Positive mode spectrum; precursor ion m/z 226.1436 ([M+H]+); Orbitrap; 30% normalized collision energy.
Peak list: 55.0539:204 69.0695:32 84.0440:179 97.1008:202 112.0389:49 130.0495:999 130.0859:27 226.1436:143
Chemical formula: C12H19NO3. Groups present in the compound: carboxylic acid, lactam. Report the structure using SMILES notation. CC1CCC(N2CC(C(=O)O)CC2=O)CC1.
